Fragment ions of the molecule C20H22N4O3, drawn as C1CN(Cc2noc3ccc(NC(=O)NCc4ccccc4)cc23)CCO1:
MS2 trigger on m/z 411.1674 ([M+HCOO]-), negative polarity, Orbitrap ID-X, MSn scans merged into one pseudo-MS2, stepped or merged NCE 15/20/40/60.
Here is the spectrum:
dominant, above 30% of base peak: 132.0329 [C7H4N2O-],221.0719,265.0852,365.1613 [C20H21N4O3-]
intermediate, 5-30%: 143.0251 [C8H3N2O-]
minor, below 5%: 44.9978,118.0299 [C7H4NO-],205.0532
